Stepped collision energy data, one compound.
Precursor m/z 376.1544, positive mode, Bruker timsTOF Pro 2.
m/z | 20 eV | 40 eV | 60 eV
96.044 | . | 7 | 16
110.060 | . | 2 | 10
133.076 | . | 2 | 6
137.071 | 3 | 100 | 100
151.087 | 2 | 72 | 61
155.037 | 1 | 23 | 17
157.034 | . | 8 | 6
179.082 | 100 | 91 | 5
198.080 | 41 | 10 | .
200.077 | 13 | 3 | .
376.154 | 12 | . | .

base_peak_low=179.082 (C9H11N2O2+); base_peak_high=137.071 (C7H9N2O+)
ADDUCT	[M+H]+
FRAGMENTS	198.080 C9H13ClN3+; 179.082 C9H11N2O2+; 155.037 C7H8ClN2+; 151.087 C8H11N2O+; 137.071 C7H9N2O+; 96.044 C5H6NO+
FORMULA	C18H22ClN5O2
SMILES	Cc1nc(C)c(CCC(=O)N2CCN(c3ccc(Cl)cn3)CC2)c(=O)[nH]1
